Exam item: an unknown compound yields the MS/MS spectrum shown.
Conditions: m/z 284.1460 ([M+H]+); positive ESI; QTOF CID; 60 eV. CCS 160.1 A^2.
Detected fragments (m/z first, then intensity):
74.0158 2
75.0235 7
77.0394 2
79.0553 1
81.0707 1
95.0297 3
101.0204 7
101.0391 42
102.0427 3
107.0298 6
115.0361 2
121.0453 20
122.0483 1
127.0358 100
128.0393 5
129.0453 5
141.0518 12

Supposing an [M+H]+ ion, M works out to 284.1460 - 1.0073 = 283.1387 Da.
Within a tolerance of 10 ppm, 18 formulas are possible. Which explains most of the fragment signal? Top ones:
C10H25N3O2S2 -0.3 ppm, 66%
C15H19F2NO2 +1.2 ppm, 94%
C10H17N7O3 -2.0 ppm, 82%
C11H26NO3PS +5.7 ppm, 58%
C10H22FN3O3S +7.5 ppm, 61%
Going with C15H19F2NO2 here - most fragments fit it, +1.2 ppm off, RDBE 6.
Which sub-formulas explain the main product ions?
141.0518 C8H7F2+, loss of C7H13NO2
127.0358 C7H5F2+, loss of C8H15NO2
121.0453 C8H6F+, loss of C7H14FNO2
101.0391 C8H5+, loss of C7H15F2NO2
75.0235 C6H3+, loss of C9H17F2NO2
Each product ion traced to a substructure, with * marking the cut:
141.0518 *CCc1ccc(F)cc1F
127.0358 *Cc1ccc(F)cc1F
We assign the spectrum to 3-(2,4-difluorophenyl)-N-[1-(oxolan-3-yl)ethyl]propanamide, formula C15H19F2NO2, SMILES CC(NC(=O)CCc1ccc(F)cc1F)C1CCOC1.
